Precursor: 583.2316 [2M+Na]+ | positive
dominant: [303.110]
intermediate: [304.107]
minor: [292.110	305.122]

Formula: C17H16N2O2
Fragments: 303.110 C17H16N2NaO2+
Instrument: Bruker timsTOF Pro 2
Collision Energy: 40 eV
Ccs: 243.3
